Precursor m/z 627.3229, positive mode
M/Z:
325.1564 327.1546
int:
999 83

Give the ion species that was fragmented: [2M+Na]+. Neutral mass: 302.1664. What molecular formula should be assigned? C14H26N2O3S. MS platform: Bruker timsTOF Pro 2. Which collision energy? stepped 20/40/60 eV. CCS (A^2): 249.7.
